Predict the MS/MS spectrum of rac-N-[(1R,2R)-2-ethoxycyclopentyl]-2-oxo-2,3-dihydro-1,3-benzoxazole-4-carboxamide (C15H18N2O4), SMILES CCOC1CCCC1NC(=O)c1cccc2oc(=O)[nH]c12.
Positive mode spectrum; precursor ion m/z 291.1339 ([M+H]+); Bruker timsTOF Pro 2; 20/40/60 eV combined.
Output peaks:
78.0346;3.4
84.0817;24.6
106.0298;18.3
134.0246;10.1
162.0193;78.5
179.0462;15.0
245.0923;100.0
